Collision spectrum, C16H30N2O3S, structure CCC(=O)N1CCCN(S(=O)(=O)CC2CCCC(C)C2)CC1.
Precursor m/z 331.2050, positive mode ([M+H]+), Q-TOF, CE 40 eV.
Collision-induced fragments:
{"mz_array": [275.179,101.107,69.070,111.117,277.177,114.091,99.092,147.059,86.060,129.048,100.022,157.133,98.084,84.081,118.032],
 "intensity_array": [1000,598,502,144,90,79,77,73,58,51,43,31,23,23,21]}
